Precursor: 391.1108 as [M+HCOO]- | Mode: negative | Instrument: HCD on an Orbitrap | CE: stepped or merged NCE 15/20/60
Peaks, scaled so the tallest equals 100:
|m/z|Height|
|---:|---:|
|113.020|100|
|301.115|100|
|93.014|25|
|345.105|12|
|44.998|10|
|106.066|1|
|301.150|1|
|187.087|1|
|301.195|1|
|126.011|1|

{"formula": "C18H16F2N2O3", "smiles": "Cc1ccc(N2CC(CNC(=O)c3c(F)cccc3F)OC2=O)cc1"}
